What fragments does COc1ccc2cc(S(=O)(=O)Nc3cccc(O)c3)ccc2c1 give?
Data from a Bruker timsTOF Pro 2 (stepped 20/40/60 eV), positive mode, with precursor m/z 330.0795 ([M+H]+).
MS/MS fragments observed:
strong (>30%): 96.0457 108.0449 [C6H6NO+] 124.0398 142.0423 [C10H6O+] 157.0649 [C11H9O+] 158.0716 [C11H10O+] 172.0063 [C6H6NO3S+]
medium (5-30%): 68.0137 80.0498 [C5H6N+] 81.0339 109.0536 [C6H7NO+] 114.0461 [C9H6+] 115.0548 [C9H7+] 127.0555 [C10H7+] 128.0624 [C10H8+] 145.0642 [C10H9O+] 173.0596 221.0268 [C11H9O3S+]
weak (<5%): 81.0575 [C5H7N+] 222.0951
